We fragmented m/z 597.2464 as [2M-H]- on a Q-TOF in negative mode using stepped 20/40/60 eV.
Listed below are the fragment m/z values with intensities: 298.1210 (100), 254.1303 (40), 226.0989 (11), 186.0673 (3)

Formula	C16H17N3O3
Precursor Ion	C32H33N6O6-
Fragments	298.1210 C16H16N3O3-; 254.1303 C15H16N3O-; 226.0989 C13H12N3O-; 186.0673 C10H8N3O-
Rdbe	10
Groups	carboxylic acid, amide, benzene ring, pyrazole
Smiles	O=C(O)c1cccc(C(=O)Nc2ccnn2CC2CCC2)c1
